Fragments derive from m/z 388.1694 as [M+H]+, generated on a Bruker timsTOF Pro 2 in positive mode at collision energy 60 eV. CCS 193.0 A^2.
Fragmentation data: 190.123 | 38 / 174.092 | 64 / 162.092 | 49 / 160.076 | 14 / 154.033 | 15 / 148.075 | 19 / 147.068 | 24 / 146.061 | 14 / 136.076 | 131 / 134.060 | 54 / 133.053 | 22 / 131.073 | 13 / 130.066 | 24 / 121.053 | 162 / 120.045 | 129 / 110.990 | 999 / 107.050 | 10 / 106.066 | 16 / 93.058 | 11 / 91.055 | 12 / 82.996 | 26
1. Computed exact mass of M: 387.1617
2. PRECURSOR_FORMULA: C20H26N3O3S+
3. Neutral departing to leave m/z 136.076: C12H16N2O2S
4. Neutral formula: C20H25N3O3S
5. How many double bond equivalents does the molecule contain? 10
6. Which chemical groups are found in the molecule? amide, methoxy, aniline nitrogen, benzene ring, piperidine, thiophene
7. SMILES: C1CC(NC(=O)C(C)NC(=O)c2cccs2)CCN1c1ccccc1OC
